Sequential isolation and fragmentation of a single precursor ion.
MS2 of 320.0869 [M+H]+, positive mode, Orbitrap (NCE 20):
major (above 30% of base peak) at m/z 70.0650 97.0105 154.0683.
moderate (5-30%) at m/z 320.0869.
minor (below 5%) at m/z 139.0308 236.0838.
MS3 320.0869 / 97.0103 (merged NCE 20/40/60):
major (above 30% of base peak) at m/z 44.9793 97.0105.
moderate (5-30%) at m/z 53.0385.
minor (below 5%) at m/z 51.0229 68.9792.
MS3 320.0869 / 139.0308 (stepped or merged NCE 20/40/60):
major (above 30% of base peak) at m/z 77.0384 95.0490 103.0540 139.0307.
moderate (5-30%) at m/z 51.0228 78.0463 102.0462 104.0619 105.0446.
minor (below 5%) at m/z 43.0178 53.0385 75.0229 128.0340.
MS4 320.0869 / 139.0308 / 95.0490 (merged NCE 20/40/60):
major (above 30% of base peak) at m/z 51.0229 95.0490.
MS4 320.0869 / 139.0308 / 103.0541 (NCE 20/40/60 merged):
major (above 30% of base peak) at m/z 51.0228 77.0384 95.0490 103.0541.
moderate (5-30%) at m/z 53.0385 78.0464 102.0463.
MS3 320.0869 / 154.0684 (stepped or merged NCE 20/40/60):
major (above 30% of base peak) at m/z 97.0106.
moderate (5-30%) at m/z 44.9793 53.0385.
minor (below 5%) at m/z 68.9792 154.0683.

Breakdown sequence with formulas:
C17H19ClNOS+, minus C12H14ClNO gives C5H5S+
C17H19ClNOS+, minus C9H11NOS gives C8H8Cl+, minus ClH gives C8H7+
C17H19ClNOS+, minus C9H7ClO gives C8H12NS+
Candidate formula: C17H18ClNOS. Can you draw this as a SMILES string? O=C(CCc1cccc(Cl)c1)N(Cc1ccsc1)C1CC1.
